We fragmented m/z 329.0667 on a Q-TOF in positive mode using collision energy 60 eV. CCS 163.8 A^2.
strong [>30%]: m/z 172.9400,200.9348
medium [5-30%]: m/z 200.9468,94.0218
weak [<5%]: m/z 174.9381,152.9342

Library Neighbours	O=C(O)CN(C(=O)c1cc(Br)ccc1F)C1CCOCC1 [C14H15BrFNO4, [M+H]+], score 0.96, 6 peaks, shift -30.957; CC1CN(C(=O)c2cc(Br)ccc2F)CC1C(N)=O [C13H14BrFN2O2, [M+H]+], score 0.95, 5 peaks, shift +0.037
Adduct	[M+H]+
Formula	C14H18BrFN2O
Fragments	200.9348 C7H3BrFO+, 172.9400 C6H3BrF+, 94.0218 C6H3F+
Rdbe	6
Smiles	CC(N)C1CCCN(C(=O)c2cc(F)ccc2Br)C1
